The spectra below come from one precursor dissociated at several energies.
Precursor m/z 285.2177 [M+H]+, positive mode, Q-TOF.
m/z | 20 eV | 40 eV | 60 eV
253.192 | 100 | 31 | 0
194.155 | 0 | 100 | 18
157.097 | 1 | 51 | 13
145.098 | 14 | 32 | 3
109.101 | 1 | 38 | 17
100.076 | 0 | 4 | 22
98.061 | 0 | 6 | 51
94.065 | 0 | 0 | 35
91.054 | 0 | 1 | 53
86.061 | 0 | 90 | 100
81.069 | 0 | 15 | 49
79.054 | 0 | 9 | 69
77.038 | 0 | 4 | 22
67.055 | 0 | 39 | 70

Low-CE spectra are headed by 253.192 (C14H25N2O2+); high-CE spectra are headed by 86.061 (C4H8NO+).
FRAGMENTS	253.192 C14H25N2O2+; 194.155 C12H20NO+; 157.097 C7H13N2O2+; 145.098 C6H13N2O2+; 109.101 C8H13+; 100.076 C5H10NO+; 98.061 C5H8NO+; 94.065 C6H8N+
FORMULA	C15H28N2O3
SMILES	CNC(=O)C1CN(CC2(OC)CCCCCC2)CCO1
